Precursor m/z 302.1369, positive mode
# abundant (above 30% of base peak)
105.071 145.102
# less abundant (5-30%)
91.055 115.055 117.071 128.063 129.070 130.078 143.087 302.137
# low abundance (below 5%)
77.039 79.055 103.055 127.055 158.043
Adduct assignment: [M+H]+. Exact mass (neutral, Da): 301.1290. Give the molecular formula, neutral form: C15H18F3NO2. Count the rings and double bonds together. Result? 6. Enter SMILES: Cc1ccccc1C1CC(NC(=O)COCC(F)(F)F)C1. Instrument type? Bruker timsTOF Pro 2. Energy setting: 20/40/60 eV combined. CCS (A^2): 172.8.
